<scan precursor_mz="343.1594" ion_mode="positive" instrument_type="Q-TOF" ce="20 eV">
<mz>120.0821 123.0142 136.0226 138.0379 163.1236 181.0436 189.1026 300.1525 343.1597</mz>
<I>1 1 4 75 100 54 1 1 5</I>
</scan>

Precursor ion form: [M+H]+. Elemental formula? C18H22N4OS. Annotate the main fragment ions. 181.0436 C8H9N2OS+, 163.1236 C10H15N2+, 138.0379 C7H8NS+, 136.0226 C7H6NS+. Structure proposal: c1ccccc1N1CCN(C(=O)NC(c2nccs2)C2CC2)CC1.
